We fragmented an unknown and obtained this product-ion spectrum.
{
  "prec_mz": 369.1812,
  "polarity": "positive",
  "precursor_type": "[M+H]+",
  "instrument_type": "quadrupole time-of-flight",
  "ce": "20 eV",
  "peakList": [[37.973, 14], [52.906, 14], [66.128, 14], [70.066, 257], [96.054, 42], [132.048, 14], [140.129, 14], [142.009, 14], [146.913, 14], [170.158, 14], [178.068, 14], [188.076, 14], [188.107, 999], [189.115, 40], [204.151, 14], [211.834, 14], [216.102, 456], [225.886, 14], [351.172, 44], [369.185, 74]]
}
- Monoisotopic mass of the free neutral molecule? 368.1736
- What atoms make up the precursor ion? C21H25N2O4+
- Peak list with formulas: 351.172 C21H23N2O3+; 216.102 C13H14NO2+; 189.115 C12H15NO+; 188.107 C12H14NO+; 70.066 C4H8N+
- Give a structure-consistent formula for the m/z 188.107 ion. C12H14NO+
- Which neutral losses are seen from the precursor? H2O (water) to 351.172
- Which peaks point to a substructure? 70.066 = pyrrolinium (proline/pyrrolidine immonium)
- Anyone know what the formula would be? C21H24N2O4
- Rings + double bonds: 11
- Groups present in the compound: amide, benzene ring, morpholine, pyrrolidine, furan
- Annotation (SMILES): O=C(C1CCCN1C(=O)Cc1ccccc1)N1CCOC(c2ccco2)C1
